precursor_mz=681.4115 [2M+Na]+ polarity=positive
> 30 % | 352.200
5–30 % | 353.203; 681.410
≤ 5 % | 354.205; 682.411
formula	C19H27N3O2
fragments	352.200 C19H27N3NaO2+
instrument	Bruker timsTOF Pro 2
collision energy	20 eV
ccs	261.6
